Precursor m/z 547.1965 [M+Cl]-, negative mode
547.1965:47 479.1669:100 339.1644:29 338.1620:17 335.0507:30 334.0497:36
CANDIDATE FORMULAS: C15H37FN6O10S (-1.0 ppm), C29H31F3N2O3 (-3.1 ppm), C30H35F2O3P (-4.1 ppm), C20H37ClN4O9 (+4.3 ppm); 161 CHNOPSFCl formulas within 5 ppm
FORMULA: C29H31F3N2O3
PRECURSOR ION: C29H31ClF3N2O3-
SMILES: CNC(=O)C(c1ccccc1)N1CCc2cc(OC)c(OC)cc2C1CCc1ccc(C(F)(F)F)cc1
NAME: Almorexant
INSTRUMENT: Orbitrap ID-X
COLLISION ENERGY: merged NCE 15/20/60
